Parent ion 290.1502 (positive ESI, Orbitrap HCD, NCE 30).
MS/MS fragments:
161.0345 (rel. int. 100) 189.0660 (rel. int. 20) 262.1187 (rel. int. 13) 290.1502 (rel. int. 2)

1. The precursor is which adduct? [M+H]+
2. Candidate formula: C15H19N3O3
3. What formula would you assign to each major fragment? 262.1187 C13H16N3O3+, 189.0660 C10H9N2O2+, 161.0345 C8H5N2O2+
4. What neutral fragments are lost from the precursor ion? C2H4 (ethylene) to 262.1187
5. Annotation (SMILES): c1cc2nc(OCC)[nH]c2cc1C(=O)NCC1CCCO1
